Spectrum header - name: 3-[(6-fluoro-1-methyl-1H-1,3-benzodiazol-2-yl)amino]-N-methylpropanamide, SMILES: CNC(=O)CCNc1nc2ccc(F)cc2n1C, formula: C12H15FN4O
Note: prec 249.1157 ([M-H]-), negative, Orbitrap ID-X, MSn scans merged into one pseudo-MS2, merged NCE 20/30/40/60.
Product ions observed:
#MZ	Rel. Int.	Ion
72.0451	0.26	C3H6NO-
102.0223	0.03
149.0393	1.00
164.0628	0.85	C8H7FN3-
249.1156	0.14	C12H14FN4O-
